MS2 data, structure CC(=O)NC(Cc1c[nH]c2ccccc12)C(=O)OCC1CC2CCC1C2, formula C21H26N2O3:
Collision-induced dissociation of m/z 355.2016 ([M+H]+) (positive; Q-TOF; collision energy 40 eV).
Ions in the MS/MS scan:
strong (>30%): 159.092 [C10H11N2+] 188.071 [C11H10NO2+]
medium (5-30%): 109.102 [C8H13+] 130.066 [C9H8N+] 132.081 [C9H10N+] 144.081 [C10H10N+] 146.061 160.090 [C11H12O+] 169.076 [C11H9N2+] 170.061 [C11H8NO+] 187.087 [C11H11N2O+] 201.103 [C12H13N2O+]
